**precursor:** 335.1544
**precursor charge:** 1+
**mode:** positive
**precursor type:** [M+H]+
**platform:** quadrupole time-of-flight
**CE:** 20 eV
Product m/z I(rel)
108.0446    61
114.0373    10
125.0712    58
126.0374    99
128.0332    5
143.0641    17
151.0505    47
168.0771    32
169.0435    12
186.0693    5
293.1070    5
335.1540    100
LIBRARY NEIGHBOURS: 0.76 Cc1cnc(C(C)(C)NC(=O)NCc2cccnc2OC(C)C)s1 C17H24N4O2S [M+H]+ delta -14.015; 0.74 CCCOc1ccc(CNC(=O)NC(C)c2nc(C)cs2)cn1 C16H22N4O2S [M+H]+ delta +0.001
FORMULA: C16H22N4O2S
FRAGMENTS: 169.0435 C7H9N2OS+, 168.0771 C7H10N3O2+, 151.0505 C7H7N2O2+, 143.0641 C6H11N2S+, 126.0374 C6H8NS+, 125.0712 C6H9N2O+, 114.0373 C5H8NS+, 108.0446 C6H6NO+
SMILES: CCCOc1ncccc1CNC(=O)NCc1sc(C)nc1C
